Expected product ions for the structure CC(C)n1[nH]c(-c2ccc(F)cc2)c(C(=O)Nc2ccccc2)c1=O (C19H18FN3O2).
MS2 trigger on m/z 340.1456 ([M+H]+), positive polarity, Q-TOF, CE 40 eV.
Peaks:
134.0406/0.02,137.0514/0.06,162.0355/0.05,205.0415/1.00
